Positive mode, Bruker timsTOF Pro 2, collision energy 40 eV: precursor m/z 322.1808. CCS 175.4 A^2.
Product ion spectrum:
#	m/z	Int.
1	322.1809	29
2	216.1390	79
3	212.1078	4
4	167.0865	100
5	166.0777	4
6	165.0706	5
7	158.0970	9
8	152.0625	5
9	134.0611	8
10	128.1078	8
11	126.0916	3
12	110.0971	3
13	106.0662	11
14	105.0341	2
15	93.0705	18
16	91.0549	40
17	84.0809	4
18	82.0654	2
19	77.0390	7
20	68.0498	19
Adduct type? [M+H]+. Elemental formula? C21H23NO2. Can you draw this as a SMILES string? O=C(C(c1ccccc1)c1ccccc1)N1C2CCC1CC(O)C2.
